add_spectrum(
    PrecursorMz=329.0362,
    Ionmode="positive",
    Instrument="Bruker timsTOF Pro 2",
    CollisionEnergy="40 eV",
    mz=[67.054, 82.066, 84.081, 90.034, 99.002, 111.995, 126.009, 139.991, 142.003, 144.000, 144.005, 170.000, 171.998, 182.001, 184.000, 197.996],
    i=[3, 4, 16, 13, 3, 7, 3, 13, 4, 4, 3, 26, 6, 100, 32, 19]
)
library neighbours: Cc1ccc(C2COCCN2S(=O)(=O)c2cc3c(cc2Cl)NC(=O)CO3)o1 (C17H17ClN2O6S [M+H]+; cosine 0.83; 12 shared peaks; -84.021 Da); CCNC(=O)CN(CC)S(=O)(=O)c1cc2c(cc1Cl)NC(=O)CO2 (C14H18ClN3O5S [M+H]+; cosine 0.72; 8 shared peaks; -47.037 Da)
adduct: [M+H-H2O]+
formula: C13H15ClN2O5S
name: 6-chloro-7-{[2-(hydroxymethyl)-2-methylazetidin-1-yl]sulfonyl}-3,4-dihydro-2H-1,4-benzoxazin-3-one
smiles: CC1(CO)CCN1S(=O)(=O)c1cc2c(cc1Cl)NC(=O)CO2
